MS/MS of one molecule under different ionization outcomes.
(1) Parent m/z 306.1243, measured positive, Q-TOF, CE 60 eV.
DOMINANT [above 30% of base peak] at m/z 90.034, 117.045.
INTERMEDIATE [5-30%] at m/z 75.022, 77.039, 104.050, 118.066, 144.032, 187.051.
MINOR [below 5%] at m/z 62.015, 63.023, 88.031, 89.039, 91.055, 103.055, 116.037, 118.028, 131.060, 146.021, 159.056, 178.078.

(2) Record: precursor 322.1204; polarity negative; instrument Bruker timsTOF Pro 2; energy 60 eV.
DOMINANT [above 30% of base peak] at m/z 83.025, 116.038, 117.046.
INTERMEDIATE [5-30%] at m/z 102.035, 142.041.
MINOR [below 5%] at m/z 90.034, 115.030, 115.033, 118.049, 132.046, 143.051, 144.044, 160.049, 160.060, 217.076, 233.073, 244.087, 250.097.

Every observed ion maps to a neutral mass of 323.1276 from 306.1243 as [M+H-H2O]+, 323.1277 from 322.1204 as [M-H]-.
1. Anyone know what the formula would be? C18H17N3O3
2. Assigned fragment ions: from the [M-H]- precursor, 142.041 C8H4N3-, 117.046 C7H5N2-, 116.038 C7H4N2-, 102.035 C7H4N-, 83.025 C3H3N2O-
3. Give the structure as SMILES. N(Cc1ccccc1CO)C(=O)c1cccc(-c2noc(C)n2)c1
